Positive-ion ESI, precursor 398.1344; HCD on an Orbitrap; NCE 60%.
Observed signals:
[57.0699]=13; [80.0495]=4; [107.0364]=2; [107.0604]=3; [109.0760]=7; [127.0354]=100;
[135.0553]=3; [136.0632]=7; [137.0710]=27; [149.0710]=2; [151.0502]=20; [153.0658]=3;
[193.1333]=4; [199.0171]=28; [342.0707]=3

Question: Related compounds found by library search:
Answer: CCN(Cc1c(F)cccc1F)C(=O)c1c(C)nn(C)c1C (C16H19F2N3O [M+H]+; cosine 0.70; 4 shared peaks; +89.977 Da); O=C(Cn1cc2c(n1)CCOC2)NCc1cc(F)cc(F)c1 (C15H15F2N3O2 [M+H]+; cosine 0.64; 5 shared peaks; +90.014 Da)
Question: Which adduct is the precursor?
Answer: [M+H]+
Question: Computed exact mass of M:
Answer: 397.1272
Question: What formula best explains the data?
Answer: C18H21F2N3O3S
Question: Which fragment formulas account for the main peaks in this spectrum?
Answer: 199.0171 C7H7N2O3S+, 137.0710 C7H9N2O+, 127.0354 C7H5F2+, 109.0760 C6H9N2+, 57.0699 C4H9+
Question: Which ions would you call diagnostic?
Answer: 57.0699 = butyl cation
Question: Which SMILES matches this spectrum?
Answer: C(NS(=O)(=O)c1cc2n(c1)CCN(CC(C)C)C2=O)c1ccc(F)cc1F
